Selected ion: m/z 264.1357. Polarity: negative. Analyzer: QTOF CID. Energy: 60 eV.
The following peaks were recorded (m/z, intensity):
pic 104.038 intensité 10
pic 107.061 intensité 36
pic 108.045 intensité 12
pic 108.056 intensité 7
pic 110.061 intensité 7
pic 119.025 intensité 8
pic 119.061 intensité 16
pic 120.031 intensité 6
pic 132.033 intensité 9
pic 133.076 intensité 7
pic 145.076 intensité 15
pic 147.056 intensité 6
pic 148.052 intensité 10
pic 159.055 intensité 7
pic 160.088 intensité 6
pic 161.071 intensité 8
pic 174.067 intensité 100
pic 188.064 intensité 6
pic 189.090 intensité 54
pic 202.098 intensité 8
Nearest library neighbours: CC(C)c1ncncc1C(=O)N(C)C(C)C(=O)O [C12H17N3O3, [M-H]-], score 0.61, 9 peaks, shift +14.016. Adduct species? [M-H]-. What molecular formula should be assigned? C13H19N3O3. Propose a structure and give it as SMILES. CCN(CC(=O)O)C(=O)c1cnc(C)nc1C(C)C.
